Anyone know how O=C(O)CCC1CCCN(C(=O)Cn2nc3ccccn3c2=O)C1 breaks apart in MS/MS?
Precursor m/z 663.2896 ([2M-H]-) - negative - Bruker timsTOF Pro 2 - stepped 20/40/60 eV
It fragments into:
# mz,RA
331.1414,1000
211.1086,232
156.1027,84
288.1351,45
